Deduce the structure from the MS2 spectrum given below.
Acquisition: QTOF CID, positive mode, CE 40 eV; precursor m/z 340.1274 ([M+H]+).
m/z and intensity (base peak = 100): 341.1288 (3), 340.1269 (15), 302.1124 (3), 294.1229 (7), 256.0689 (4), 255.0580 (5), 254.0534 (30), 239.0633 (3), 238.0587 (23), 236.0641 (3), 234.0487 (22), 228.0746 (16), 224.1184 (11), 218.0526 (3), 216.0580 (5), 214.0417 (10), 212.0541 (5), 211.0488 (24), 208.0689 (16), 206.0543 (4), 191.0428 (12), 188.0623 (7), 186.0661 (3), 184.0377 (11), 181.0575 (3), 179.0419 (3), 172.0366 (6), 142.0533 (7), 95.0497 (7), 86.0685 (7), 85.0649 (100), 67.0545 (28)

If [M+H]+ is correct, the neutral compound is 340.1274 - 1.0073 = 339.1201 Da.
formula_candidates=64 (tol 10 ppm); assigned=C16H16F3N3O2; error=+2.0 ppm; rdbe=9
Working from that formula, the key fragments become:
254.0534 C11H7F3N3O+, loss of C5H10O
238.0587 C11H7F3N3+, loss of C5H10O2
211.0488 C10H6F3N2+, loss of C6H11NO2
85.0649 C5H9O+, loss of C11H8F3N3O
67.0545 C5H7+, loss of C11H10F3N3O2
Matched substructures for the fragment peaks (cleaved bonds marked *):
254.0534 *C(=O)Nc1cnn(-c2ccccc2)c1C(F)(F)F
211.0488 *c1cnn(-c2ccccc2)c1C(F)(F)F
85.0649 *C1CCC(C)O1
Annotated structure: 5-methyl-N-[1-phenyl-5-(trifluoromethyl)-1H-pyrazol-4-yl]oxolane-2-carboxamide (C16H16F3N3O2), CC1CCC(C(=O)Nc2cnn(-c3ccccc3)c2C(F)(F)F)O1
A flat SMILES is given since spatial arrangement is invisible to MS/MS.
